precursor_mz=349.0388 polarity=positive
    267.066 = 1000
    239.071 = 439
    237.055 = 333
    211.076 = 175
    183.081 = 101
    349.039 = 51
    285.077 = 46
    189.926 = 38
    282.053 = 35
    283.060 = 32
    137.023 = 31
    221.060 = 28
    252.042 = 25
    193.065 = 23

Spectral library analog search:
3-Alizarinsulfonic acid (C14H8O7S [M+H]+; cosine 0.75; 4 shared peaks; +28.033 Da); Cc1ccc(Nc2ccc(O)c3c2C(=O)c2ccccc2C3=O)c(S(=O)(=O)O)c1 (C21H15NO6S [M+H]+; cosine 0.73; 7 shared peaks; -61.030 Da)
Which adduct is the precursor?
[M+H]+
Which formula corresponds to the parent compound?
C16H12O7S
Proposed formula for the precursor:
C16H13O7S+
Functional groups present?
phenol; methoxy; sulfonic acid; benzene ring
Structure, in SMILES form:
COc1ccc(-c2coc3cc(O)ccc3c2=O)cc1S(=O)(=O)O
Which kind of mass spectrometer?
Orbitrap ID-X
CE:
30% (normalized)
